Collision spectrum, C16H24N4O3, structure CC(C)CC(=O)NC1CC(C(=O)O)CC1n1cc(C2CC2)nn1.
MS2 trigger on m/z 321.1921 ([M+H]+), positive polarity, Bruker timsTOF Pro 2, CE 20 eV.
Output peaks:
82.066 5 | 110.072 7 | 128.071 44 | 146.097 9 | 174.092 5 | 191.118 30 | 192.105 29 | 209.129 73 | 237.135 100 | 265.155 11 | 293.187 32 | 321.193 61
